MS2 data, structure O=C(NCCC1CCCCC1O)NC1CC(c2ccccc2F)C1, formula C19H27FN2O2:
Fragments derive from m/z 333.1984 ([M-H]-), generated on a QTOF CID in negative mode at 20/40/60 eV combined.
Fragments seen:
# INTENSE (> 30 %)
140.1085 / 142.1245 / 333.1978
# MODERATE (5–30 %)
125.0955 / 168.1028
Ion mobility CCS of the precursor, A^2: 185.6
